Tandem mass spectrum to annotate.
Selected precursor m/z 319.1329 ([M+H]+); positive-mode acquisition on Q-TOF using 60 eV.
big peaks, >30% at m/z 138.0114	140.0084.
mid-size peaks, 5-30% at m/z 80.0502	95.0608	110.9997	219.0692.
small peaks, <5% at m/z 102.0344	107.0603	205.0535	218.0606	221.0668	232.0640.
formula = C16H19ClN4O
smiles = Clc1ccc(-c2nc(C)cc(CN(C)CC(=O)NC)n2)cc1
name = 2-({[2-(4-chlorophenyl)-6-methylpyrimidin-4-yl]methyl}(methyl)amino)-N-methylacetamide
